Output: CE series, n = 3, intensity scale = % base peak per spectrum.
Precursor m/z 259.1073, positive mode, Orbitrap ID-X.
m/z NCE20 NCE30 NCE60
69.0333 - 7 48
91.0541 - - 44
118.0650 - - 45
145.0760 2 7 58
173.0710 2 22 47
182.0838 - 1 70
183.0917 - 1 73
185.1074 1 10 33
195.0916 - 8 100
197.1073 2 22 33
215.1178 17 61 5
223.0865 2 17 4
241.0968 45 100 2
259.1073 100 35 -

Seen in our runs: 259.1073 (C14H15N2O3+) tops the low-energy scan, 195.0916 (C13H11N2+) tops the high-energy scan.
Q: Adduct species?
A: [M+H]+
Q: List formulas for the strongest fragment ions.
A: 241.0968 C14H13N2O2+, 223.0865 C14H11N2O+, 215.1178 C13H15N2O+, 197.1073 C13H13N2+, 195.0916 C13H11N2+, 185.1074 C12H13N2+, 183.0917 C12H11N2+, 182.0838 C12H10N2+
Q: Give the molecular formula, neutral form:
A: C14H14N2O3
Q: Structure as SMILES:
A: O=C(O)C1CCOC1c1nccn1-c1ccccc1
